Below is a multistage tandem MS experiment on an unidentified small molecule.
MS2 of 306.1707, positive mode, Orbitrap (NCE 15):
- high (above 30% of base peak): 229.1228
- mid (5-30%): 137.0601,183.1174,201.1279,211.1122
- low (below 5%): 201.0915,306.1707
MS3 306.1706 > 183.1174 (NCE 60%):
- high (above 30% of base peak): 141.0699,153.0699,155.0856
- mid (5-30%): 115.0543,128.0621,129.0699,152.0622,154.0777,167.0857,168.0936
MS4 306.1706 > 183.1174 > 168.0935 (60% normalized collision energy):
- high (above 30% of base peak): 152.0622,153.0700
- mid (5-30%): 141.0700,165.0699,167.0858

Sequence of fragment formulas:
C17H24NO4+ -(C3H9NO4)-> C14H15+ -(CH3)-> C13H12+
What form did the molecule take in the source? [M+NH4]+. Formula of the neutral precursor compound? C17H20O4. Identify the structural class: Prenol lipids / Terpene lactones. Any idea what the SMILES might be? O1C(=O)C(=C)C2CCC(=C)C3CC(OC(C)=O)C(=C)C3C12. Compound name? Zaluzanin D. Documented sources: Zaluzania triloba, Zaluzania angusta.
